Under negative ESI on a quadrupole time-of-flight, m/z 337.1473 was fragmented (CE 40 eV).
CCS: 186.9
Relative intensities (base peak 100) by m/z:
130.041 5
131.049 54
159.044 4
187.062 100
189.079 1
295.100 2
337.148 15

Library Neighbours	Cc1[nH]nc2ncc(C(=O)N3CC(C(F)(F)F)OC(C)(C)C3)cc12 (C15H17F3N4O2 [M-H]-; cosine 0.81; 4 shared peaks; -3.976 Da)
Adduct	[M-H]-
Candidate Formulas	C19H19FN4O (+0.8 ppm), C11H23FN6O3S (+2.8 ppm), C18H24ClFN2O (-4.6 ppm), C9H23ClN10S (+8.7 ppm); 49 CHNOPSFCl formulas within 10 ppm
Formula	C19H19FN4O
Groups	amide; benzene ring; pyridine; imidazole; aryl fluoride
Smiles	Cc1nc2cc(C(=O)N(C)C(c3ccc(F)cc3)C3CC3)cnc2[nH]1
